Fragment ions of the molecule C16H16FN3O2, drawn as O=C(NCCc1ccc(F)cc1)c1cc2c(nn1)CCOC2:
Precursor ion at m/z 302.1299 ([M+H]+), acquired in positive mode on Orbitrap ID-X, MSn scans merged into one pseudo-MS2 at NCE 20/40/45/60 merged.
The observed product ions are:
Large [above 30% of base peak] | 77.0385	103.0541	123.0602	302.1300
Medium [5-30%] | 51.0229	75.0229	95.0491	105.0446	107.0602
Small [below 5%] | 53.0385	80.0493	97.0447	102.0463	137.0707	180.0767
